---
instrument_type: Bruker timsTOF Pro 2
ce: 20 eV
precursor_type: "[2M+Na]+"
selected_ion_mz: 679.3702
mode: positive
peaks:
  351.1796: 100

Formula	C18H24N4O2
Precursor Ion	C36H48N8NaO4+
Fragments	351.1796 C18H24N4NaO2+
